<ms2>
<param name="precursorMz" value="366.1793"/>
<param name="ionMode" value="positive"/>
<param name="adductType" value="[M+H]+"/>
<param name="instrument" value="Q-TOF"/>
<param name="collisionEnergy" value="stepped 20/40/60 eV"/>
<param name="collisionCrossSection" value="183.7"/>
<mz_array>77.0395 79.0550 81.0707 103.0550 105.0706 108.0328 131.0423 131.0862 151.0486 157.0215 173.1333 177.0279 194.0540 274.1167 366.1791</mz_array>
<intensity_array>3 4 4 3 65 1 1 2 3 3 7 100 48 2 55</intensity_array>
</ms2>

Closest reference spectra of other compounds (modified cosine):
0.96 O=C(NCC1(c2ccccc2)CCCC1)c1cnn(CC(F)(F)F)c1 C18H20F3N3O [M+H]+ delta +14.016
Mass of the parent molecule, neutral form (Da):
365.1715
Empirical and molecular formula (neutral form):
C19H22F3N3O
Product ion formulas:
194.0540 C6H7F3N3O+, 177.0279 C6H4F3N2O+, 151.0486 C5H6F3N2+, 81.0707 C6H9+
Identify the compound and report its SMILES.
Cc1cccc(C2(CNC(=O)c3cnn(CC(F)(F)F)c3)CCCC2)c1
